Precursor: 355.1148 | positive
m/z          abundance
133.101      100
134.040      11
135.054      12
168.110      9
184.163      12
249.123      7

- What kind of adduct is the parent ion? [M+NH4]+
- MolecularFormula: C16H19NO3S2
- Precursor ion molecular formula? C16H23N2O3S2+
- What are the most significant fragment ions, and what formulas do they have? 133.101 C10H13+
- Structure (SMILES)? c1c(C)cc(C)c(CNC(=O)c2sccc2S(C)(=O)=O)c1C
- Any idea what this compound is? 3-methanesulfonyl-N-[(2,4,6-trimethylphenyl)methyl]thiophene-2-carboxamide
- MS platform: Bruker timsTOF Pro 2
- Collision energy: 60 eV
- CCS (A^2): 238.6
